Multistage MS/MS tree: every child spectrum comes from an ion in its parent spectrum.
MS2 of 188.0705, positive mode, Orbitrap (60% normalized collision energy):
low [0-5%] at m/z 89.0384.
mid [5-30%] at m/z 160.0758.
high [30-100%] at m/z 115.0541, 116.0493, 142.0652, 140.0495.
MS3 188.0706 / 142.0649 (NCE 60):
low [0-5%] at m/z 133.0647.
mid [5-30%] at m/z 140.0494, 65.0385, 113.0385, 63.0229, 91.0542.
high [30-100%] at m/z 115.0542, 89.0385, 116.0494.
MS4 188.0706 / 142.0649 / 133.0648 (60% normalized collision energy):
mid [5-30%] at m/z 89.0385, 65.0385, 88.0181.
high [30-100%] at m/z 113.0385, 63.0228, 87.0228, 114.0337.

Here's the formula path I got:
C11H10NO2+, minus CH2O2 gives C10H8N+
- Identify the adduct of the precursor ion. [M+H]+
- Elemental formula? C11H9NO2
- Structural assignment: Cc1cc(C(=O)O)nc2ccccc12
